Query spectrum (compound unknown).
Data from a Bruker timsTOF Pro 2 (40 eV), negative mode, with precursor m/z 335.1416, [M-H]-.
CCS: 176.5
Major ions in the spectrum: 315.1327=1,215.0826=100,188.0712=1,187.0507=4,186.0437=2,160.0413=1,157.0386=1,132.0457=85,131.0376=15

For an [M-H]- ion, the uncharged species has mass 335.1416 + 1.0073 = 336.1489 Da.
formula_candidates=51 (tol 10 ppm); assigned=C17H21FN2O4; error=+1.0 ppm; rdbe=8
Diagnostic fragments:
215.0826 C12H11N2O2-, loss of C5H9FO2
187.0507 C10H7N2O2-, loss of C7H13FO2
132.0457 C8H6NO-, loss of C9H14FNO3
131.0376 C8H5NO-, loss of C9H15FNO3
Matched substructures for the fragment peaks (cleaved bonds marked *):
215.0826 *c1ccc(C(=O)N(*)C2CC2)cc1NC(C)=O
132.0457 *c1ccc(*)c(NC(C)=O)c1
131.0376 *c1ccc(*)c(NC(C)=O)c1
Everything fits CCOC(=O)CCN(C(=O)c1ccc(F)c(NC(C)=O)c1)C1CC1, a C17H21FN2O4 molecule.
